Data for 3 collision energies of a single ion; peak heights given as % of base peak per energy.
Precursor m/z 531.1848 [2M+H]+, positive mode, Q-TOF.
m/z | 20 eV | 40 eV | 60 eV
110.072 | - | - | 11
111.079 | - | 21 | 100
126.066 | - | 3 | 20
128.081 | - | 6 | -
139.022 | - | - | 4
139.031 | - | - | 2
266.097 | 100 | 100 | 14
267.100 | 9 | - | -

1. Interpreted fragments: 110.072 C5H8N3+
2. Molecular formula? C12H15N3O2S
3. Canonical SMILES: Cc1ccc(S(=O)(=O)Cc2nnc(C)n2C)cc1
